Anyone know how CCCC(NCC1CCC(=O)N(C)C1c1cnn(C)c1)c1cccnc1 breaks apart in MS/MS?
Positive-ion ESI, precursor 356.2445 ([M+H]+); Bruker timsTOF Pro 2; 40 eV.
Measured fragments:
Strong (>30%)	92.050	106.066	134.097	163.123
Medium (5-30%)	118.065	119.073	120.070	121.077	133.077	136.112	146.097	163.087	194.130
Weak (<5%)	95.061	119.061	131.073	161.108
CCS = 187.4
